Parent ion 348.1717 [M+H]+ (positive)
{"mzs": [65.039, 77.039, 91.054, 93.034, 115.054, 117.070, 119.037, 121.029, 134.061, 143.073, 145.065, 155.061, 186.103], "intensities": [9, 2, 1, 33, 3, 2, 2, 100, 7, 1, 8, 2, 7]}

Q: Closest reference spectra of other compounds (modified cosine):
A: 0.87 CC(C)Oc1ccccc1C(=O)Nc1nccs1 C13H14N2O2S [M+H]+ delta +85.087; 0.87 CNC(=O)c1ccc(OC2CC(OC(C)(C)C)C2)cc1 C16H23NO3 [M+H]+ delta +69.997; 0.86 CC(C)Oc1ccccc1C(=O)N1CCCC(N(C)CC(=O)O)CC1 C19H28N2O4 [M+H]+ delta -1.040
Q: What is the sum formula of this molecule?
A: C21H21N3O2
Q: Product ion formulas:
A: 145.065 C10H9O+, 134.061 C8H8NO+, 121.029 C7H5O2+, 93.034 C6H5O+, 65.039 C5H5+
Q: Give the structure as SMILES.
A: CC(C)Oc1ccccc1C(=O)N(C)c1ccc(-c2ccccc2)nn1
Q: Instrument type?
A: Bruker timsTOF Pro 2
Q: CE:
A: 60 eV
Q: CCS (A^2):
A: 186.2
